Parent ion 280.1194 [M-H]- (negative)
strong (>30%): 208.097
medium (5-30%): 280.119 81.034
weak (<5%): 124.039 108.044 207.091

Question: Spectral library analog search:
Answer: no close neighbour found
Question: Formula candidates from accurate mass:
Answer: C14H19NO5 (+1.3 ppm), C15H23NS2 (-1.8 ppm), C12H24FNOS2 (-5.9 ppm), C12H18F3NO3 (+10.0 ppm); 15 CHNOPSFCl formulas within 10 ppm
Question: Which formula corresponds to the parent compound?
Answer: C14H19NO5
Question: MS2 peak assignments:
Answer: 208.097 C11H14NO3-, 124.039 C6H6NO2-, 81.034 C5H5O-
Question: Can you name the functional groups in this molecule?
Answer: carboxylic acid, amide, furan
Question: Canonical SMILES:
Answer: Cc1occc1C(=O)N(CCC(=O)O)CC1CCCO1
Question: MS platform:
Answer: Bruker timsTOF Pro 2
Question: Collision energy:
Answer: stepped 20/40/60 eV
Question: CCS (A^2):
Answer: 187.4
